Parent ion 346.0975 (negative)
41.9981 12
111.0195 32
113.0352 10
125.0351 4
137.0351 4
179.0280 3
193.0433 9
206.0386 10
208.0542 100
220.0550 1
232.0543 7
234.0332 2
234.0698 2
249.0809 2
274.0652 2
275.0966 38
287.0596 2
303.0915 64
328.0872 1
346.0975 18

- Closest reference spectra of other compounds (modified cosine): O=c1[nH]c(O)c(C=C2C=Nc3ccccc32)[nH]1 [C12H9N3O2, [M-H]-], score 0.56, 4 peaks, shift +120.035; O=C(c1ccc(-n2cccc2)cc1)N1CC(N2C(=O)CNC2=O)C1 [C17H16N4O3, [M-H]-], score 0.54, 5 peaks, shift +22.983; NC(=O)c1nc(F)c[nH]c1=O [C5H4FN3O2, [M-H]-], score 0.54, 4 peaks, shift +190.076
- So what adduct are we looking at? [M-H]-
- Give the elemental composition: C15H17N5O3S
- Formula, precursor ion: C15H16N5O3S-
- Telltale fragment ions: 41.9981 = cyanate
- Does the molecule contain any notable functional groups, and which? imide, tertiary amine, urea, piperazine, thiophene, pyrimidine
- Molecular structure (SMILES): Cc1sc2nc(CN3CCN4C(=O)NC(=O)C4C3)[nH]c(=O)c2c1C
- MS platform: Orbitrap ID-X
- Collision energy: 30% (normalized)
